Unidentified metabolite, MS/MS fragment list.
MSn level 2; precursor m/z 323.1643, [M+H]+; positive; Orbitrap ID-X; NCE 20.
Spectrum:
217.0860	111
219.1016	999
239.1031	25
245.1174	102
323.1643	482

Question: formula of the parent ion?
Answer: C21H23O3+
Question: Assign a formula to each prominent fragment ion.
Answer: 245.1174 C15H17O3+; 219.1016 C13H15O3+; 217.0860 C13H13O3+
Question: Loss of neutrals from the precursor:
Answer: C6H6 (benzene) to 245.1174
Question: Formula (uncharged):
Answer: C21H22O3
Question: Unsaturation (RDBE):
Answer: 11
Question: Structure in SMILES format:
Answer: O=C1CCCC2=C1C(CCc1ccccc1)C1=C(CCCC1=O)O2
